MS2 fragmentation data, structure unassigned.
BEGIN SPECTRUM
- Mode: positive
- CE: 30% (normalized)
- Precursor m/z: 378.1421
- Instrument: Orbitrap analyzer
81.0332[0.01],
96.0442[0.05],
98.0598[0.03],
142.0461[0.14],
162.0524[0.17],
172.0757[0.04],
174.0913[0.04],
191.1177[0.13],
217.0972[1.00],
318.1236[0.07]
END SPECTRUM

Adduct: [M+H]+
Neutral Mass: 377.1351
Precursor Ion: C19H19F3N3O2+
Fragments: 217.0972 C12H13N2O2+, 162.0524 C7H7F3N+, 142.0461 C7H6F2N+
Formula: C19H18F3N3O2
Rdbe: 11
Groups: lactam, urea, benzene ring, trifluoromethyl
Smiles: O=C(NCC1CC(=O)N(c2ccccc2)C1)Nc1ccccc1C(F)(F)F
